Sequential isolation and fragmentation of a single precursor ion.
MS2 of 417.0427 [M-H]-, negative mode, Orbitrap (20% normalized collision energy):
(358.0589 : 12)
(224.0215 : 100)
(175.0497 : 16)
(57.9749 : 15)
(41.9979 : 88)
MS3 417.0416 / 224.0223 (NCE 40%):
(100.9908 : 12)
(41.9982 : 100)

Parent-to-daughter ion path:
C18H14ClN4O4S-, minus C9H7NO2S gives C9H7ClN3O2-
{"formula": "C18H15ClN4O4S", "class": "Benzene and substituted derivatives / N-phenylthioureas", "smiles": "COC(=O)c1ccc(NC(=S)NC(=O)c2ccc(Cn3cc(Cl)cn3)o2)cc1", "name": "methyl 4-{[({5-[(4-chloro-1H-pyrazol-1-yl)methyl]-2-furoyl}amino)carbothioyl]amino}benzoate"}
